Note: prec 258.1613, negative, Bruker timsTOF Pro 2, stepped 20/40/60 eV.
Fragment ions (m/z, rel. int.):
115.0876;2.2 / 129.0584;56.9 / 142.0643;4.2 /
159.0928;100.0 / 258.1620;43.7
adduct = [M-H]-
neutral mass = 259.1685
fragments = 159.0928 C10H11N2-, 142.0643 C10H8N-, 129.0584 C9H7N-
formula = C15H21N3O
rdbe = 7
groups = urea; benzene ring; indole
smiles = CC(C)CNC(=O)NCCc1cccc2[nH]ccc12
